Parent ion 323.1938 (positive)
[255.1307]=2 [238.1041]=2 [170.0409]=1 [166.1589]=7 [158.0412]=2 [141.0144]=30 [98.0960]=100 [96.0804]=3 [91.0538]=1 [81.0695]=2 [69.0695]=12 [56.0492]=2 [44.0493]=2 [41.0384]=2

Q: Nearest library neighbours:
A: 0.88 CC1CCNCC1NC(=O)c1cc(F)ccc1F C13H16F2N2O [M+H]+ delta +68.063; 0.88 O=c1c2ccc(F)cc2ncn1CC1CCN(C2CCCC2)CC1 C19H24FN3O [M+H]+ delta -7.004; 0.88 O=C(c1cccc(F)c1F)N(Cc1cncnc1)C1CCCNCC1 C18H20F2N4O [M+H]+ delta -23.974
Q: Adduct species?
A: [M+H]+
Q: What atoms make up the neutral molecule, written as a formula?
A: C18H24F2N2O
Q: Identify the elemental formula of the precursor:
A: C18H25F2N2O+
Q: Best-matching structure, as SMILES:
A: O=C(NCC1CCN(C2CCCC2)CC1)c1c(F)cccc1F
Q: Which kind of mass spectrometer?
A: Orbitrap ID-X
Q: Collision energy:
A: NCE 60%
